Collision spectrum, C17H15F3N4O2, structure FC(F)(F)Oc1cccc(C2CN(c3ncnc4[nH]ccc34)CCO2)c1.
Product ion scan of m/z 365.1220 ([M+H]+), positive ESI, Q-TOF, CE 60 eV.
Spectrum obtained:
81.046 : 10
93.046 : 52
107.054 : 55
117.046 : 23
118.041 : 100
119.050 : 32 = C8H7O+
120.057 : 44
133.065 : 18 = C9H9O+
134.071 : 84
144.057 : 9
147.067 : 71
159.068 : 36
161.083 : 30
207.080 : 18
292.070 : 19
365.122 : 10 = C17H16F3N4O2+
CCS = 180.3
